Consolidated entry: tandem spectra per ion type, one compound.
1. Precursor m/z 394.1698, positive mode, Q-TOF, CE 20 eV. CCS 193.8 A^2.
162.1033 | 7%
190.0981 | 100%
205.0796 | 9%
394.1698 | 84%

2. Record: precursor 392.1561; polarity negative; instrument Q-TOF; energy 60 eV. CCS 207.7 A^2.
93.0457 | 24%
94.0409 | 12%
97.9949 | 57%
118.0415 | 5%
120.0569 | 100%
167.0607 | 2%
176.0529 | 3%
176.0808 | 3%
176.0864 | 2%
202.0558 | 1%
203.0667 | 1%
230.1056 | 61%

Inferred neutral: 393.1625 from 394.1698 as [M+H]+, 393.1634 from 392.1561 as [M-H]-
FORMULA	C21H23N5OS
FRAGMENTS	from the [M-H]- precursor, 120.0569 C6H6N3-; 118.0415 C6H4N3-; 97.9949 C3H2N2S-; 94.0409 C4H4N3-; 93.0457 C5H5N2-
SMILES	Cc1ccccc1Cc1cnc(NC(=O)C2CCCN(c3cnccn3)C2)s1
